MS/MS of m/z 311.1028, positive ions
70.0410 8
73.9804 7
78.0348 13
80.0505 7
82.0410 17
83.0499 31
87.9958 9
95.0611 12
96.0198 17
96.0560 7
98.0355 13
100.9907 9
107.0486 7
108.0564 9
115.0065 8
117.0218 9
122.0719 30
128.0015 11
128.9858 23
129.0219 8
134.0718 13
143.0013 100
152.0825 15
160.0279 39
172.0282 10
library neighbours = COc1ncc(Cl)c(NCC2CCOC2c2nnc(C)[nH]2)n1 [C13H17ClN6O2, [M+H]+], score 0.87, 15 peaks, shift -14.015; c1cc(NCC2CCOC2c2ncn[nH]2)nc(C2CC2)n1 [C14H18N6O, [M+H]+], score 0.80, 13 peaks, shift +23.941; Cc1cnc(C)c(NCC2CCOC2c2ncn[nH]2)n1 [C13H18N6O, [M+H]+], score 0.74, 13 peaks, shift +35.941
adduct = [M+H]+
formula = C12H15ClN6O2
fragments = 160.0279 C5H7ClN3O+, 143.0013 C5H4ClN2O+, 128.9858 C4H2ClN2O+, 122.0719 C6H8N3+, 83.0499 C5H7O+
smiles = COc1ncc(Cl)c(NCC2CCOC2c2ncn[nH]2)n1
instrument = Bruker timsTOF Pro 2
collision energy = 60 eV
ccs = 166.3
